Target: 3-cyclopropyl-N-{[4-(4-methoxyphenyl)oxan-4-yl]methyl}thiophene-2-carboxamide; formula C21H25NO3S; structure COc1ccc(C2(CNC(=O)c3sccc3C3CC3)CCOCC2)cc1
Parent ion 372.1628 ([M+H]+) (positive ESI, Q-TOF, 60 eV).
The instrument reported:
TALL (over 30%) | 79.054, 121.065, 123.027
MEDIUM (5 to 30%) | 77.039, 91.054, 97.011, 144.058, 151.021
